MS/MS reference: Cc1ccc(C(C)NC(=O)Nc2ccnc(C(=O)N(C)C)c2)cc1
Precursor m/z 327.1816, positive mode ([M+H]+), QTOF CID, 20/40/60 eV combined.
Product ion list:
- large (above 30% of base peak): 93.045 [C5H5N2+]	166.098 [C8H12N3O+]	327.182 [C18H23N4O2+]
- medium (5-30%): 119.024 [C6H3N2O+]	119.086 [C9H11+]	121.040 [C6H5N2O+]	192.077 [C9H10N3O2+]
- small (below 5%): 91.055 [C7H7+]	111.056	147.019 [C7H3N2O2+]	209.104 [C9H13N4O2+]
